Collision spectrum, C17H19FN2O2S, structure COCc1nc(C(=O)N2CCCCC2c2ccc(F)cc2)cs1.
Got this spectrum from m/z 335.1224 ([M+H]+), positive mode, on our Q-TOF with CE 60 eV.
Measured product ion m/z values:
70.995(7%) | 82.029(4%) C4H4NO+ | 83.029(6%) | 98.006(24%) C4H4NS+ | 109.045(50%) C7H6F+ | 115.055(15%) C9H7+ | 126.001(7%) C5H4NOS+ | 133.045(23%) C9H6F+ | 135.060(9%) C9H8F+ | 145.045(11%) C10H6F+ | 146.053(100%) C10H7F+ | 156.012(59%) C6H6NO2S+ | 158.009(4%) | 159.061(11%) C11H8F+ | 160.068(7%) C11H9F+ | 161.075(6%)
CCS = 174.5
